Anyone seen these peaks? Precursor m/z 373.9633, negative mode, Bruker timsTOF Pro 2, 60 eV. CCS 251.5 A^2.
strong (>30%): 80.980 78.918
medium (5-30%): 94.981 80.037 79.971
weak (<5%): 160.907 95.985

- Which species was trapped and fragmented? [M-H]-
- Neutral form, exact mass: 374.9711
- State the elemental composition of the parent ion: C12H13BrN3O2S2-
- Fragment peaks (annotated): 160.907 C4H2BrS-, 80.980 C4HS-, 80.037 C4H4N2-, 79.971 C4S-, 78.918 Br-
- Looking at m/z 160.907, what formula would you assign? C4H2BrS-
- Neutral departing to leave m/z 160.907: C8H11N3O2S
- Diagnostic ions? 78.918 = bromide
- What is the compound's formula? C12H14BrN3O2S2
- IHD? 7
- Which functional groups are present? sulfonamide, thiophene, imidazole, aryl bromide
- Please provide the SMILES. O=S(=O)(NCC1CCn2ccnc2C1)c1ccc(Br)s1
- What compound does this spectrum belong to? 5-bromo-N-({5H,6H,7H,8H-imidazo[1,2-a]pyridin-7-yl}methyl)thiophene-2-sulfonamide
